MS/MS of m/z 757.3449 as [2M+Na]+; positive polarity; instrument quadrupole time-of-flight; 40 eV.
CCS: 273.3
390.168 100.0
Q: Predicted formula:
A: C22H25NO4
